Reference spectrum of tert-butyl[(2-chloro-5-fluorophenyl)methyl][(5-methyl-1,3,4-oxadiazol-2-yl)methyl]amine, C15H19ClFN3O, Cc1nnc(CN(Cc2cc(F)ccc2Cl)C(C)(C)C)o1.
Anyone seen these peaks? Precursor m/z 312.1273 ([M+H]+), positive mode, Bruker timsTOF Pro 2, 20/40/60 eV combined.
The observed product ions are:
| mz | relative abundance |
| --- | --- |
| 143.006 | 100 |
| 172.033 | 56 |
| 85.040 | 16 |
| 256.065 | 11 |
| 228.095 | 9 |
CCS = 164.0
